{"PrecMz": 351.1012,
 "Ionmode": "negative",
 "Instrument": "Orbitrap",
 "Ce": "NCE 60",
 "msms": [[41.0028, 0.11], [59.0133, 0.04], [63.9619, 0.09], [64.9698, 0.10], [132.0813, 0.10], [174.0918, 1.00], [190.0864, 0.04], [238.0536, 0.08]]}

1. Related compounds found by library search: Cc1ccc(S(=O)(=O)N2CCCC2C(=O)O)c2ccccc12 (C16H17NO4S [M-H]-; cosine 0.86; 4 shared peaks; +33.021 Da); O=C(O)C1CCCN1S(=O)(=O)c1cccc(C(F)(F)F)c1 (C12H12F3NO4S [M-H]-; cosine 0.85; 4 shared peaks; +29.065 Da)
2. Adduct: [M-H]-
3. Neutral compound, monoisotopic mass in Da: 352.1093
4. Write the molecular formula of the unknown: C16H20N2O5S
5. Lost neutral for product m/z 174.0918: C5H7NO4S
6. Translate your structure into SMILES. C=CCN(CC(=O)O)S(=O)(=O)c1ccc2c(c1)CCCN2C(C)=O
